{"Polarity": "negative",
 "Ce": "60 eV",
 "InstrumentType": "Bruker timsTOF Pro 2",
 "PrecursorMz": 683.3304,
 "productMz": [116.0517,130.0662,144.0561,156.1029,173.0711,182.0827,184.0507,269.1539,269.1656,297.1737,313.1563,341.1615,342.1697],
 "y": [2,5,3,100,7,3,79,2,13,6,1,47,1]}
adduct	[2M-H]-
neutral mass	342.1692
formula	C18H22N4O3
fragments	341.1615 C18H21N4O3-; 184.0507 C10H6N3O-; 156.1029 C8H14NO2-
smiles	c1(-c2ccccc2)cn(CC(=O)N2CCCCC2CCC(=O)O)nn1
name	3-{1-[2-(4-phenyl-1H-1,2,3-triazol-1-yl)acetyl]piperidin-2-yl}propanoic acid
